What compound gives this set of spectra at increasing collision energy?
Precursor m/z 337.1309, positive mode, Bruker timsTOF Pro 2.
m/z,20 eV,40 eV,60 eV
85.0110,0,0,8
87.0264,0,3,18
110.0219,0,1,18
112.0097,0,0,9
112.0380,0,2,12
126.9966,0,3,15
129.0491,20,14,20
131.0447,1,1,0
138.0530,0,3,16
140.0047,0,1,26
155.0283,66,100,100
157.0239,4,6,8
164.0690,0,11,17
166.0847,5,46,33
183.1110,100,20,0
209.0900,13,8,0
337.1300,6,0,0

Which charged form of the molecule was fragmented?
[M+H]+
MS2 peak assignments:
209.0900 C8H12F3N2O+, 183.1110 C7H14F3N2+, 166.0847 C7H11F3N+, 164.0690 C7H9F3N+, 138.0530 C5H7F3N+, 126.9966 C4H3N2OS+, 112.0380 C3H5F3N+, 110.0219 C3H3F3N+
Chemical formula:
C13H19F3N4OS
Putative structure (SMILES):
CCc1cnc(NC(=O)NCC2CCN(CC(F)(F)F)C2)s1
